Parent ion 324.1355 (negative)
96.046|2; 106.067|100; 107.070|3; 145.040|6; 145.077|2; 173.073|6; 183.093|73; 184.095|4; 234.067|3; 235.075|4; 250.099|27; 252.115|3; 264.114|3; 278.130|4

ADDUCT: [M-H]-
FORMULA: C18H19N3O3
SMILES: CN(c1ccccc1)c1ccc(C(=O)N2CCCC2C(=O)O)cn1
INSTRUMENT: Bruker timsTOF Pro 2
COLLISION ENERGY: 40 eV
CCS: 186.4
